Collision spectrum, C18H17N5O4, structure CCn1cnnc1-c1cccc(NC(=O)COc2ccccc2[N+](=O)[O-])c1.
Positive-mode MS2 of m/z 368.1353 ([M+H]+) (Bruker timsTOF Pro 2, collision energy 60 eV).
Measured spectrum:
HIGH (above 30% of base peak): m/z 173.0827 [C9H9N4+]	188.1061	201.0775 [C10H9N4O+]	229.1093 [C12H13N4O+]
MID (5-30%): m/z 119.0608	132.0675	133.0636	146.0713 [C8H8N3+]	158.0722 [C9H8N3+]	159.0794	160.0749	160.0876 [C9H10N3+]	161.0908	174.0677	187.0615 [C9H7N4O+]	187.0977 [C10H11N4+]
Collision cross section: 256.5
